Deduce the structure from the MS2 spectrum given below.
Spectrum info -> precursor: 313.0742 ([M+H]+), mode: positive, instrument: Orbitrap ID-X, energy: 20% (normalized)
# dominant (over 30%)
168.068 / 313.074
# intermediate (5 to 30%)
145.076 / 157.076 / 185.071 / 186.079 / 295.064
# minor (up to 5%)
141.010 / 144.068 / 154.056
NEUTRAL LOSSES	H2O (water) to 295.064
FORMULA	C17H13ClN2O2
SMILES	C(Oc1ccc(Cl)cc1)C(=O)Nc1cccc2cccnc12
